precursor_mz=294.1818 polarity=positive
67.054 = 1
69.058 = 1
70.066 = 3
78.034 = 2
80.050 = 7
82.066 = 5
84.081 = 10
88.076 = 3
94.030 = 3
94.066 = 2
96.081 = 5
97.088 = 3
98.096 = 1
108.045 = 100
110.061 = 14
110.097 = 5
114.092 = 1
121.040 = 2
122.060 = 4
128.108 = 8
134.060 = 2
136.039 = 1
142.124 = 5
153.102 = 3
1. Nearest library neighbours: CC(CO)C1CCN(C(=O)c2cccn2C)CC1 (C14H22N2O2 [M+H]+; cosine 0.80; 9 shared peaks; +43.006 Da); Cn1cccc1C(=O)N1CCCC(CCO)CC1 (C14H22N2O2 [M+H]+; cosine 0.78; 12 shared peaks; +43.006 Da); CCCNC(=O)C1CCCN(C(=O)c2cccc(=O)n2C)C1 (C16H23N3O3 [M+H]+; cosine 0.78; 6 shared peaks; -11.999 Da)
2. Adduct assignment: [M+H]+
3. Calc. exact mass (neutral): 293.1739
4. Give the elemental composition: C15H23N3O3
5. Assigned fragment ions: 110.061 C6H8NO+; 108.045 C6H6NO+; 84.081 C5H10N+
6. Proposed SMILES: O(C)CCN1CCCC1CNC(=O)c1cccc(=O)n1C
7. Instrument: Bruker timsTOF Pro 2
8. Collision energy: 60 eV
9. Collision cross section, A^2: 171.2
